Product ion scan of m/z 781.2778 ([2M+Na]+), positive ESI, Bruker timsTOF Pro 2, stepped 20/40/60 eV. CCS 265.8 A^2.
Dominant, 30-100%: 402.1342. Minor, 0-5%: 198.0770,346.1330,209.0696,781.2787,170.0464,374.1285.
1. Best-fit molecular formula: C20H18FN5O2
2. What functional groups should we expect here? amide, lactam, benzene ring, aryl fluoride
3. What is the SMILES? c1ccc(NC(=O)c2cn(Cc3cccc(F)c3)nn2)c(N2CCCC2=O)c1
